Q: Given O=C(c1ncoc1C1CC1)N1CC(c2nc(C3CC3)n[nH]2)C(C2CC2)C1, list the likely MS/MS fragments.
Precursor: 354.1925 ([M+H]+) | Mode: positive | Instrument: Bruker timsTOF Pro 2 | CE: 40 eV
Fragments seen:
80.0495 (151), 94.0286 (30), 108.0446 (575), 110.0713 (47), 136.0395 (999), 136.0880 (31), 148.0876 (42), 174.1029 (33), 175.1007 (23), 188.1184 (43), 190.1342 (249), 202.1345 (131), 217.1453 (42), 219.1611 (36), 245.1376 (33), 354.1930 (25)
